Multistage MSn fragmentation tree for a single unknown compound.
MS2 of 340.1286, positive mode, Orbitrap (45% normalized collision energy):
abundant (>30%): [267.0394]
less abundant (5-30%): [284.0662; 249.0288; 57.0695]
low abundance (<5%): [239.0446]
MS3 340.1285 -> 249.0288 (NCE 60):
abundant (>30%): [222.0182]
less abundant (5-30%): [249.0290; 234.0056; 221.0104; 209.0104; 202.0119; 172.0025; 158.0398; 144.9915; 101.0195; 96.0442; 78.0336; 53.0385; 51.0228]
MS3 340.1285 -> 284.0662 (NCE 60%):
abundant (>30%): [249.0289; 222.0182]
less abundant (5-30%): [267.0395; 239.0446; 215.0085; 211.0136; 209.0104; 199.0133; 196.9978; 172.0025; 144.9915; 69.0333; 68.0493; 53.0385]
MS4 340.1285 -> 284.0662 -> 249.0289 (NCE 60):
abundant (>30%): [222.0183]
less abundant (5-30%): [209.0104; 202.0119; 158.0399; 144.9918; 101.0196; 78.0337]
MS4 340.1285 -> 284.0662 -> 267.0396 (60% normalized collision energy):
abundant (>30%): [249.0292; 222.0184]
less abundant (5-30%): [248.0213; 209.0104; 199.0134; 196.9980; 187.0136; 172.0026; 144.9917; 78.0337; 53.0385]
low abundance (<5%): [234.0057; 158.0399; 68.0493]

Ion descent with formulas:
C16H20F2N3OS+ -(C4H13NO)-> C12H7F2N2S+
C16H20F2N3OS+ -(C4H8)-> C12H12F2N3OS+ -(H5NO)-> C12H7F2N2S+
C16H20F2N3OS+ -(C4H8)-> C12H12F2N3OS+ -(H3N)-> C12H9F2N2OS+
- Name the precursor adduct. [M+H]+
- Proposed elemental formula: C16H19F2N3OS
- Connectivity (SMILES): CC(C)(C)NC(=O)C1CCN(c2nc3c(F)cc(F)cc3s2)C1
